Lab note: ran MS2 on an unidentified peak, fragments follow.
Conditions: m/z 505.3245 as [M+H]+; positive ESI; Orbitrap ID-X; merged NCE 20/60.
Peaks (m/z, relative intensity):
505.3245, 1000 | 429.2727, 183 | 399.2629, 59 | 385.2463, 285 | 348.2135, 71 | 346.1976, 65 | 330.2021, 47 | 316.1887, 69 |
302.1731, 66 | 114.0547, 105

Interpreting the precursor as [M+H]+ gives M = 505.3245 - 1.0073, i.e. 504.3172 Da.
60 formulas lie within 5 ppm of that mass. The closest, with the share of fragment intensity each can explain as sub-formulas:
C24H40N8O4 -0.1 ppm, 100%
C24H48N4O3S2 +0.9 ppm, 94%
C22H45N6O5P -3.3 ppm, 93%
Of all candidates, C24H40N8O4 explains the product ions best (-0.1 ppm, RDBE 9).
Major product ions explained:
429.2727 C21H33N8O2+, loss of C3H8O2
385.2463 C19H29N8O+, loss of C5H12O3
348.2135 C16H26N7O2+, loss of C8H15NO2
316.1887 C15H22N7O+, loss of C9H19NO3
302.1731 C14H20N7O+, loss of C10H21NO3
Assign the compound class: Amines
Which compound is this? dipyridamole, C24H40N8O4, SMILES OCCN(CCO)c1nc(N2CCCCC2)c2nc(N(CCO)CCO)nc(N3CCCCC3)c2n1.
